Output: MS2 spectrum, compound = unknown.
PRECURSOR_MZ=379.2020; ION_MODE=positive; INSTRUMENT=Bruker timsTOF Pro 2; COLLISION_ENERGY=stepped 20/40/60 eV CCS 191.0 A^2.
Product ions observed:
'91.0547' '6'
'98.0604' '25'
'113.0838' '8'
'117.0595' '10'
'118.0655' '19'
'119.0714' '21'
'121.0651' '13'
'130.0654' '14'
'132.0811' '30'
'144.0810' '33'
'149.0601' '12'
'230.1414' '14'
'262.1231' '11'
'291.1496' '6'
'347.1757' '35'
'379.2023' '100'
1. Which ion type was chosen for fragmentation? [M+H]+
2. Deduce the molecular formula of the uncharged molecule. C23H26N2O3
3. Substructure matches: ester, lactam, methoxy, aniline nitrogen, benzene ring
4. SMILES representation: COC(=O)c1ccc(CN2CC(CCN3CCCC3=O)c3ccccc32)cc1
5. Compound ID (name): methyl 4-({3-[2-(2-oxopyrrolidin-1-yl)ethyl]-2,3-dihydro-1H-indol-1-yl}methyl)benzoate
